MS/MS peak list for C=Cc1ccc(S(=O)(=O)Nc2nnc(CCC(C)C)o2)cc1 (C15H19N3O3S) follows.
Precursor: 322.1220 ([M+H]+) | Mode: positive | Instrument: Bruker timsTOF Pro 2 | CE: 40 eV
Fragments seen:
**above 30% of base peak** 103.055
**5-30%** 77.039	131.061
**below 5%** 102.047
